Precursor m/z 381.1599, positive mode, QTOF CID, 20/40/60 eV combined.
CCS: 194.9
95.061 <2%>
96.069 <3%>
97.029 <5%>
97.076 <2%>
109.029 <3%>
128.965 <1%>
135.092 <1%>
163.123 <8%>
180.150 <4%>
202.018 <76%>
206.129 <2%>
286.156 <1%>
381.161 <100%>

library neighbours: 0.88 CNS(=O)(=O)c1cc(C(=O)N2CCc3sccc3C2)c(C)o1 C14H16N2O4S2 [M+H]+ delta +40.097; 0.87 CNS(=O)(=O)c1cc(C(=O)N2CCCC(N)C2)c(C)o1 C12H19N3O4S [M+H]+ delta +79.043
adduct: [M+H]+
formula: C17H24N4O4S
precursor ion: C17H25N4O4S+
fragments: 202.018 C7H8NO4S+, 180.150 C10H18N3+, 163.123 C10H15N2+
smiles: CNS(=O)(=O)c1cc(C(=O)N2CCC(Cc3nccn3C)CC2)c(C)o1
